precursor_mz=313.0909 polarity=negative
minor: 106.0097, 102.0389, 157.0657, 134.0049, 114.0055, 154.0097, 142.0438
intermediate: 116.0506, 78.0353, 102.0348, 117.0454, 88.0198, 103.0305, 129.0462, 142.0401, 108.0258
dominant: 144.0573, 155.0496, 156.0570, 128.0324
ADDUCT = [M-H]-
NEUTRAL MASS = 314.0979
CANDIDATE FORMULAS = C16H12F2N4O (+0.8 ppm), C18H18O3S (+1.6 ppm), C9H23N4O2PS2 (-5.8 ppm), C16H15FN4S (-6.3 ppm); 59 CHNOPSFCl formulas within 10 ppm
FORMULA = C16H12F2N4O
FRAGMENTS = 156.0570 C9H6N3-, 144.0573 C8H6N3-, 128.0324 C6H4F2N-, 88.0198 C6H2N-, 78.0353 C5H4N-
SMILES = O=C(Cn1nccc1-c1ccncc1)Nc1ccc(F)c(F)c1
INSTRUMENT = Bruker timsTOF Pro 2
COLLISION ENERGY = 60 eV
CCS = 174.5
